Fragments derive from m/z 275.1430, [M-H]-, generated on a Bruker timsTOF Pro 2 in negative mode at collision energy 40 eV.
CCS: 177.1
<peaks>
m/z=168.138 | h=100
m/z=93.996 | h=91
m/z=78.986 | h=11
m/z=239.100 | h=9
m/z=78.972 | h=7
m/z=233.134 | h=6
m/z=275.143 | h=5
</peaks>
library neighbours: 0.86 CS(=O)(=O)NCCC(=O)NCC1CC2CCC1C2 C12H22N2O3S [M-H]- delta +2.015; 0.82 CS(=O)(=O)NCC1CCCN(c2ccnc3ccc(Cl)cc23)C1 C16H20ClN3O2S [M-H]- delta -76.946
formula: C12H24N2O3S
precursor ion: C12H23N2O3S-
fragments: 233.134 C10H21N2O2S-, 93.996 CH4NO2S-, 78.986 CH3O2S-, 78.972 HNO2S-
smiles: CS(=O)(=O)NCCC(=O)NC1CCCCCCC1
